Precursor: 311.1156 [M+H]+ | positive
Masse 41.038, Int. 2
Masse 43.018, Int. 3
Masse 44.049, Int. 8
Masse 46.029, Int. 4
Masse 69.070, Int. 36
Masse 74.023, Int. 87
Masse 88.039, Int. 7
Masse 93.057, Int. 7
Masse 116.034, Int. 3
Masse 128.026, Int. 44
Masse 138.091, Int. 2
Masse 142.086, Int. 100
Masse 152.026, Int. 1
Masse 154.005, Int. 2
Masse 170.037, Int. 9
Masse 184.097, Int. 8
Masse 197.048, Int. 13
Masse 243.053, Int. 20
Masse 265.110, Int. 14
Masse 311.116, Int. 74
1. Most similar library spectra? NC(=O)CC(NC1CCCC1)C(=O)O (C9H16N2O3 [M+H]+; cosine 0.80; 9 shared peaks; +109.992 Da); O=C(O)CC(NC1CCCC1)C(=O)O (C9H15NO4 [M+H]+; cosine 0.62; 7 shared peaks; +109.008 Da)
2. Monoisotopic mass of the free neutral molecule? 310.1084
3. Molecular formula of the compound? C15H19ClN2O3
4. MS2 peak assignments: 243.053 C10H12ClN2O3+; 142.086 C7H12NO2+; 128.026 C6H7ClN+; 74.023 C2H4NO2+; 69.070 C5H9+
5. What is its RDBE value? 7
6. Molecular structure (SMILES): O=C(CC(NC1CCCC1)C(=O)O)Nc1cccc(Cl)c1
7. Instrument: Orbitrap ID-X
8. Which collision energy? stepped or merged NCE 20/30/60
